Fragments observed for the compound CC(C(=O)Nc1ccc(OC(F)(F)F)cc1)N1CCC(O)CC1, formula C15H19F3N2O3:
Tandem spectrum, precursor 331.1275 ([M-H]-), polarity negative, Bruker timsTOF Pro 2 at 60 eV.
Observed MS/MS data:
(84.991;1.00) CF3O-; (134.025;0.42) C7H4NO2-; (176.032;0.20) C7H5F3NO-; (78.035;0.06) C5H4N-; (161.048;0.06) C9H7NO2-; (230.042;0.06); (247.070;0.06) C10H10F3N2O2-; (110.040;0.06)
